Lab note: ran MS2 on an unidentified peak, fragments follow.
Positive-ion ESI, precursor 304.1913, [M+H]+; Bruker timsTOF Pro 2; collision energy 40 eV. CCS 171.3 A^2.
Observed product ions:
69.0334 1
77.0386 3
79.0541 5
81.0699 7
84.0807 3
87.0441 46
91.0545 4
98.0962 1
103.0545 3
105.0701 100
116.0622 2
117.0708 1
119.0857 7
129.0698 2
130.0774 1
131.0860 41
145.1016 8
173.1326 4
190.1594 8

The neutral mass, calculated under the [M+H]+ assumption, is 304.1913 - 1.0073 = 303.1840 Da.
12 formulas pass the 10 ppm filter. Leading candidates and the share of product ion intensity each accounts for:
C18H25NO3 +1.9 ppm, 99%
C16H27F2NS +2.6 ppm, 56%
C12H26N5O2P +5.3 ppm, 77%
C16H22FN5 -6.3 ppm, 80%
C11H22FN7O2 +7.0 ppm, 77%
C16H22FN5 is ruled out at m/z 87.0441, a fragment that C18H25NO3 explains as C4H7O2+.
Formula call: C18H25NO3 | +1.9 ppm | RDBE 7
Subformula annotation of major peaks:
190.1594 C13H20N+, loss of C5H6O3
145.1016 C11H13+, loss of C7H13NO3
131.0860 C10H11+, loss of C8H15NO3
119.0857 C9H11+, loss of C9H15NO3
105.0701 C8H9+, loss of C10H17NO3
87.0441 C4H7O2+, loss of C14H19NO
81.0699 C6H9+, loss of C12H17NO3
Substructure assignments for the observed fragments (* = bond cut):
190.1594 *N1CCCCCC1c1cccc(C)c1
145.1016 *CCCC(*)c1cccc(C)c1
131.0860 *CCC(*)c1cccc(C)c1
119.0857 *CC(*)c1cccc(C)c1
Answer: C18H25NO3, Cc1cccc(C2CCCCCN2C(=O)C2COCCO2)c1
